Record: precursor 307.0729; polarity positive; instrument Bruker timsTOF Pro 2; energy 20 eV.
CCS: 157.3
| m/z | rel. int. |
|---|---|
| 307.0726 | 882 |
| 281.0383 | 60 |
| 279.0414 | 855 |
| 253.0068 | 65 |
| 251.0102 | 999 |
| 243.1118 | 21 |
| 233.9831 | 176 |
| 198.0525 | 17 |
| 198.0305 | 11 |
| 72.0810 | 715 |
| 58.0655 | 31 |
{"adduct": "[M+H]+", "formula": "C12H13F3N2O2S", "fragments": "279.0414 C10H10F3N2O2S+; 251.0102 C8H6F3N2O2S+; 233.9831 C8H3F3NO2S+; 72.0810 C4H10N+; 58.0655 C3H8N+", "smiles": "CCN(CC)S(=O)(=O)c1ccc(C(F)(F)F)cc1C#N"}
